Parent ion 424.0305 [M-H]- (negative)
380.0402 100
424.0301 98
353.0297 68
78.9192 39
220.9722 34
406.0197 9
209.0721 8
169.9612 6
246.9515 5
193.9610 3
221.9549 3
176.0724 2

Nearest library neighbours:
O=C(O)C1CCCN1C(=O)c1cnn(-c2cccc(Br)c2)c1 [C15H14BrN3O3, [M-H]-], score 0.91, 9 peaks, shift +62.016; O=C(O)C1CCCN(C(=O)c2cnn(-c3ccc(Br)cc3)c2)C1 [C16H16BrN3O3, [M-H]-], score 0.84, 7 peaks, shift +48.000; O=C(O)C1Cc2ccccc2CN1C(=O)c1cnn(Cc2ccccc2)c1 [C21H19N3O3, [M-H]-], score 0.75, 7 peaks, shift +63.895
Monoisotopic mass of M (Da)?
425.0375
Which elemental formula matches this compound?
C20H16BrN3O3
Tentative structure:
O=C(O)C1Cc2ccccc2CN1C(=O)c1cnn(-c2ccc(Br)cc2)c1
MS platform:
Bruker timsTOF Pro 2
Energy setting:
stepped 20/40/60 eV
Collision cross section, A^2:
196.4
